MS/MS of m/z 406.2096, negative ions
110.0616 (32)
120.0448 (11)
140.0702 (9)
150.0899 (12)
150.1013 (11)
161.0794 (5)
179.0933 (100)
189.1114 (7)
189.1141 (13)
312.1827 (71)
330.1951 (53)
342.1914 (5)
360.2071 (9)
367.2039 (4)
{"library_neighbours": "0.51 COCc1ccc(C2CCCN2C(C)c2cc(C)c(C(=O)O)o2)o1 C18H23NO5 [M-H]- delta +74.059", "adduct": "[M+HCOO]-", "formula": "C18H27N5O3", "fragments": "330.1951 C17H24N5O2-, 312.1827 C17H22N5O-, 179.0933 C8H11N4O-", "groups": "amide; alcohol; pyrrolidine; pyrimidine", "smiles": "CN(C)c1cc(N2CC(O)CC2CNC(=O)CC2=CCOCC2)ncn1", "instrument": "Bruker timsTOF Pro 2", "collision_energy": "40 eV", "ccs": "199.9"}
